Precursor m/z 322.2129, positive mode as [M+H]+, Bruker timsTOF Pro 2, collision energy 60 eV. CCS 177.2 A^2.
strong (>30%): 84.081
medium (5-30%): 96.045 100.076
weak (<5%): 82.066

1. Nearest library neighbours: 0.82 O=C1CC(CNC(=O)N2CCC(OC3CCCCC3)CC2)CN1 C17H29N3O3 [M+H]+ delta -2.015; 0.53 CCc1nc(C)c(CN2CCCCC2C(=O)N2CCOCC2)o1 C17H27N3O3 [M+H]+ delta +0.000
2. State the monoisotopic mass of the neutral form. 321.2052
3. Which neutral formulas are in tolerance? C17H27N3O3 (+1.2 ppm), C15H29F2N3S (+1.9 ppm), C11H28N7O2P (+4.4 ppm), C15H24FN7 (-6.5 ppm); 15 CHNOPSFCl formulas within 10 ppm
4. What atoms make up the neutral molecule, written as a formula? C17H27N3O3
5. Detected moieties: amide, tertiary amine, piperidine, morpholine
6. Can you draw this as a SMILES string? C(C)c1noc(C)c1CN1CCCCC1C(=O)N1CCOCC1
